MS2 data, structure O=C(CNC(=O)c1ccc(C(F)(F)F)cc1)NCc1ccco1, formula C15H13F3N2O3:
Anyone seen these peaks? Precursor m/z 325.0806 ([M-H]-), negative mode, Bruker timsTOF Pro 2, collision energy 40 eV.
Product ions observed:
mass/charge: 96.046, 144.026, 145.027, 151.052, 155.030, 179.045, 182.041, 184.038, 202.048, 228.027, 245.055
RelativeIntensity: 35, 3, 100, 3, 4, 7, 2, 31, 12, 10, 3
ann: C5H6NO-, -, C7H4F3-, -, -, -, -, C9H5F3N-, C9H7F3NO-, C10H5F3NO2-, C10H8F3N2O2-
Ion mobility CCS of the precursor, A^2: 172.9
